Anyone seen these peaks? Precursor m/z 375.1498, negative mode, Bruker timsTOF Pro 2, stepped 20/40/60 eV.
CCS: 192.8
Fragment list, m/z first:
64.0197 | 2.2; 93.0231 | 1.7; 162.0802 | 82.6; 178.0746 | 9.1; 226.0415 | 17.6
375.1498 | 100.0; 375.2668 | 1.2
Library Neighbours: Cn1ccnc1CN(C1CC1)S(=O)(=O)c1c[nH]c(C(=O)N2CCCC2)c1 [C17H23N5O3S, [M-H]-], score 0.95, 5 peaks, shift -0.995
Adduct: [M-H]-
Neutral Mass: 376.1569
Formula: C18H24N4O3S
Precursor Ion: C18H23N4O3S-
Fragments: 162.0802 C9H10N2O-
Groups: amide, sulfonamide, pyridine, pyrrolidine
Smiles: CC(C)N(Cc1ccccn1)S(=O)(=O)c1c[nH]c(C(=O)N2CCCC2)c1
Name: N-(propan-2-yl)-N-[(pyridin-2-yl)methyl]-5-(pyrrolidine-1-carbonyl)-1H-pyrrole-3-sulfonamide
